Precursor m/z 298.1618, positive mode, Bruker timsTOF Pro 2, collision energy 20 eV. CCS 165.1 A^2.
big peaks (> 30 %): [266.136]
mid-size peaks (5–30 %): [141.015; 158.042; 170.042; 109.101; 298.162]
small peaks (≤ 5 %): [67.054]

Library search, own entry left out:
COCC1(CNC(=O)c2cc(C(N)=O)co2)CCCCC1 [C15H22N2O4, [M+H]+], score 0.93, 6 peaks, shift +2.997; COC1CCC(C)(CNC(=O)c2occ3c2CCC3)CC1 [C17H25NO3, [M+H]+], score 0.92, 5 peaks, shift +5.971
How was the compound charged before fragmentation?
[M+H]+
Top-ranked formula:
C16H21F2NO2
Which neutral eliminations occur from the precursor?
CH4O (methanol) to 266.136
Q: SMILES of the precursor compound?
COCCC1(CNC(=O)c2cc(F)ccc2F)CCCC1
